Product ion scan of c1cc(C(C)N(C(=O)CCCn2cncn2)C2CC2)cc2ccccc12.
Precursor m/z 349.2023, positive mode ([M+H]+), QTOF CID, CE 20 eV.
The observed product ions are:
w below 5%: 349.203. m 5-30%: 195.125 280.170. s above 30% of base peak: 126.092 155.086.
